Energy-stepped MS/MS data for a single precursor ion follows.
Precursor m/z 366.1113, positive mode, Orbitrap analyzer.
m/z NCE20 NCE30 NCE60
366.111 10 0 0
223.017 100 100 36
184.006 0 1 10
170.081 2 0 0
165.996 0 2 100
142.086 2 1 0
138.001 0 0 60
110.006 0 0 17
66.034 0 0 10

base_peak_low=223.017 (C9H7N2O3S+); base_peak_high=165.996 (C7H4NO2S+)
Question: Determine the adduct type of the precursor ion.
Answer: [M+H]+
Question: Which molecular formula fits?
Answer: C16H19N3O5S
Question: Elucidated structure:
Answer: O=C(c1cc2c(=O)n(C)c(=O)n(C)c2s1)N1CCC(C(=O)OC)CC1
